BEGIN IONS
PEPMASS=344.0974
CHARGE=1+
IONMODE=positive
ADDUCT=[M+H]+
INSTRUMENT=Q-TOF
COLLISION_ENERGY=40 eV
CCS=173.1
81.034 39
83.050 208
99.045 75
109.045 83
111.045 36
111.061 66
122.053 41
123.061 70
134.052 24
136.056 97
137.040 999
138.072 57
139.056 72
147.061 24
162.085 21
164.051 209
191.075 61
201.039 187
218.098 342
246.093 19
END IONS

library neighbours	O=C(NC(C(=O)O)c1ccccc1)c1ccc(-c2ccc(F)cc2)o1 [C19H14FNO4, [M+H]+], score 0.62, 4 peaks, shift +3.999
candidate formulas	C12H17ClF3N3O3 (-2.7 ppm), C15H18FNO5S (+3.4 ppm), C10H14ClF4N7 (-9.9 ppm); 82 CHNOPSFCl formulas within 10 ppm
formula	C15H18FNO5S
precursor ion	C15H19FNO5S+
fragments	218.098 C13H13FNO+, 164.051 C9H7FNO+, 137.040 C8H6FO+
diagnostic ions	109.045 = fluorobenzyl
rdbe	7
smiles	CS(=O)(=O)Cc1ccc(F)cc1CNC(=O)C1(C(=O)O)CCC1
